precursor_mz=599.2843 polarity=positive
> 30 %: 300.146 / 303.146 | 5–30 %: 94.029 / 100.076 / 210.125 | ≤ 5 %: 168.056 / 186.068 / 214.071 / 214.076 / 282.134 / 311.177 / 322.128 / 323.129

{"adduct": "[2M+H]+", "neutral_mass": "299.1382", "formula": "C15H17N5O2", "fragments": "300.146 C15H18N5O2+; 282.134 C15H16N5O+", "smiles": "CC(C)C(O)Cn1cnc2c(nnn2-c2ccccc2)c1=O", "name": "6-(2-hydroxy-3-methylbutyl)-3-phenyl-3H,6H,7H-[1,2,3]triazolo[4,5-d]pyrimidin-7-one", "instrument": "Bruker timsTOF Pro 2", "collision_energy": "20/40/60 eV combined", "ccs": "239.9"}
